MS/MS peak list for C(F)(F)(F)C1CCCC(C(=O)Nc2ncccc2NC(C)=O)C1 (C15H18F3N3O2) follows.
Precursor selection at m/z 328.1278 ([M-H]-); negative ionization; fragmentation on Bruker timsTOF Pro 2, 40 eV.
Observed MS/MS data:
Ion m/z	Relative
108.0571	1.000
134.0362	0.075
150.0675	0.117
184.0884	0.081
208.0884	0.027
226.0992	0.075
228.0945	0.031
246.1055	0.183
248.1009	0.030
266.1117	0.180
268.1075	0.059
286.1177	0.068
Ion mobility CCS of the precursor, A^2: 174.2
